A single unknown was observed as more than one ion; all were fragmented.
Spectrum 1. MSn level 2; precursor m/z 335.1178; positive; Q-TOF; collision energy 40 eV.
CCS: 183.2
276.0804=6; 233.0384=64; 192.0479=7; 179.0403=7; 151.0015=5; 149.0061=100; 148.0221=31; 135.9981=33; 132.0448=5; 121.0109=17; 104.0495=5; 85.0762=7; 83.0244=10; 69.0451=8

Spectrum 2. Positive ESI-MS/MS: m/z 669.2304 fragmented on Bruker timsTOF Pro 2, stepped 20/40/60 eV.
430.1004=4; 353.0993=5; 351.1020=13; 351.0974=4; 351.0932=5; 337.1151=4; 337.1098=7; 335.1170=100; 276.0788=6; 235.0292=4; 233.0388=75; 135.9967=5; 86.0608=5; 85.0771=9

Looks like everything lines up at 334.1105 from 335.1178 as [M+H]+, 334.1116 from 669.2304 as [2M+H]+ neutral.
FORMULA: C15H18N4O3S
FRAGMENTS: from the [2M+H]+ precursor, 335.1170 C15H19N4O3S+, 86.0608 C4H8NO+, 85.0771 C4H9N2+
NAME: N-{2-[(4-{[(3-methyl-1,2,4-oxadiazol-5-yl)methyl]sulfanyl}phenyl)formamido]ethyl}acetamide
SMILES: CC(=O)NCCNC(=O)c1ccc(SCc2nc(C)no2)cc1
